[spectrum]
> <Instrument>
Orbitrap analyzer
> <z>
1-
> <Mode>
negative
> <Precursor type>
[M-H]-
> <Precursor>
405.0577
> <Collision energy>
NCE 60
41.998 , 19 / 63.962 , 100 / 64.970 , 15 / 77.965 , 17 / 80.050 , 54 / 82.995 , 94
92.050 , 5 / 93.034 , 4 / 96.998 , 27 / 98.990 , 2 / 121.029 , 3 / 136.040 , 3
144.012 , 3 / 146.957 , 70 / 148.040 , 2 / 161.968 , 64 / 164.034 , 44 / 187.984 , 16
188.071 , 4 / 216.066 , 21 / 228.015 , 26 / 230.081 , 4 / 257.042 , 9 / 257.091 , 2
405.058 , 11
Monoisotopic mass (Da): 406.0657
Possible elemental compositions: C10H20ClN4O9P (-1.6 ppm), C18H18N2O5S2 (-1.8 ppm), C15H20Cl2F4N2S (-2.6 ppm), C16H9F3N6O4 (+3.1 ppm), C16H17F3N2O3S2 (+4.2 ppm); 129 CHNOPSFCl formulas within 5 ppm
What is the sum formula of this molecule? C18H18N2O5S2
Main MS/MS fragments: 146.957 C4H3O2S2-, 82.995 C4H3S-, 63.962 O2S-
Enter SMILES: O=S(=O)(NC1CC2CC1CN2C(=O)c1ccc2c(c1)OCO2)c1cccs1
